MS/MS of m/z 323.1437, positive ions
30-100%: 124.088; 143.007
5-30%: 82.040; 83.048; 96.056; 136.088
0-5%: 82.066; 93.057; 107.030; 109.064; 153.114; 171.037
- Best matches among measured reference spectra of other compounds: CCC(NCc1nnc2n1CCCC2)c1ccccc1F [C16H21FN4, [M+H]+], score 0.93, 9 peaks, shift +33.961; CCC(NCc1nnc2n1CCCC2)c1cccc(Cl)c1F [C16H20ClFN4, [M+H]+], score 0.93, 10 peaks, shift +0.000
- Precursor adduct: [M+H]+
- What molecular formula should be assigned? C16H20ClFN4
- Assigned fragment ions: 124.088 C6H10N3+; 83.048 C3H5N3+; 82.040 C3H4N3+
- Can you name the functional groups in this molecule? secondary amine, benzene ring, aryl fluoride, aryl chloride
- Annotated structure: CC(C)(NCc1nnc2n1CCCC2)c1cccc(Cl)c1F
- Which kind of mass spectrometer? Bruker timsTOF Pro 2
- Which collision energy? 60 eV
- CCS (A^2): 167.0
